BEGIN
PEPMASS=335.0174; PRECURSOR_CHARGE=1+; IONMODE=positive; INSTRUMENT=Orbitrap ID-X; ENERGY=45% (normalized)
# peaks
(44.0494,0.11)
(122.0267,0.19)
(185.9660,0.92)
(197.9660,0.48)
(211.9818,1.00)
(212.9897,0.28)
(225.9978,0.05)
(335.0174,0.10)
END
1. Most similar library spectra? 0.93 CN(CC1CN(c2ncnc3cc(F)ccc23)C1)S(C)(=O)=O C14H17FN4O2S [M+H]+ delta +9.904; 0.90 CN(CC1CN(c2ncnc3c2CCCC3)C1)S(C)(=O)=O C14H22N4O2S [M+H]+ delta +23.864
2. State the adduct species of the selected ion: [M+H]+
3. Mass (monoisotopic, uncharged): 334.0099
4. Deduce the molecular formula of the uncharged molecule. C10H15BrN4O2S
5. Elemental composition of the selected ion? C10H16BrN4O2S+
6. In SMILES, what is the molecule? CN(CC1CN(c2ncc(Br)cn2)C1)S(C)(=O)=O
